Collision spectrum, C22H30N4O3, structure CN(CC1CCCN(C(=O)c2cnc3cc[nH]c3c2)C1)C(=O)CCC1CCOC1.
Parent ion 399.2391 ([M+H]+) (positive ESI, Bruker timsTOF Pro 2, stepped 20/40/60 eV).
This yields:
(98.0969 0.022)
(117.0451 0.383)
(129.1390 0.027)
(145.0401 1.000)
(255.2070 0.102)
(273.1714 0.096)
(399.2405 0.834)
Collision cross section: 194.5
